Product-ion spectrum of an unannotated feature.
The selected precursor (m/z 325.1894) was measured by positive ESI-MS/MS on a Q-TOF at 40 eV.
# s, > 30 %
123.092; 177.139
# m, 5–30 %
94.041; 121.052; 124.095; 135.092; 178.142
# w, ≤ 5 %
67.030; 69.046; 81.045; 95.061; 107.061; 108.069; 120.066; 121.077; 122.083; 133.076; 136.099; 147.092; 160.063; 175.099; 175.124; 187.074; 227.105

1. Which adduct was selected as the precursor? [M+H]+
2. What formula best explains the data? C16H20N8
3. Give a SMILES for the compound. CC1(C)CN(c2nccn3nnnc23)C1c1nccn1CC1CC1
4. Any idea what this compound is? 1-(cyclopropylmethyl)-2-(3,3-dimethyl-1-{[1,2,3,4]tetrazolo[1,5-a]pyrazin-8-yl}azetidin-2-yl)-1H-imidazole
